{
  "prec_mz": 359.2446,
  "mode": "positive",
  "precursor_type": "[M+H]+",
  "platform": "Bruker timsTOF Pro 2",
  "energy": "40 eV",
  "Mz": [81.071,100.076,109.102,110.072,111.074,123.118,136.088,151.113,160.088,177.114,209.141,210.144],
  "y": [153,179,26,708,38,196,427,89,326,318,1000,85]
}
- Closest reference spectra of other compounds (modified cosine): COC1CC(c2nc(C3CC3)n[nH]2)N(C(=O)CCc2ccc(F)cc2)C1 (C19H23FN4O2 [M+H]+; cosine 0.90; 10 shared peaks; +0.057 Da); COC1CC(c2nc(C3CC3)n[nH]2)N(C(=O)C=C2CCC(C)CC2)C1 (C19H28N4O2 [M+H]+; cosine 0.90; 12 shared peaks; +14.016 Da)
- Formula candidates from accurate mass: C20H30N4O2 (+1.2 ppm), C17H31FN4O3 (-1.9 ppm), C14H32F2N4O4 (-5.1 ppm); 25 CHNOPSFCl formulas within 10 ppm
- Formula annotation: C20H30N4O2
- Peak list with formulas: 209.141 C10H17N4O+, 177.114 C9H13N4+, 160.088 C9H10N3+, 136.088 C7H10N3+, 110.072 C5H8N3+
- Translate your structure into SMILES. COC1CC(c2nc(C3CC3)n[nH]2)N(C(=O)C=C2CCC(C)(C)CC2)C1
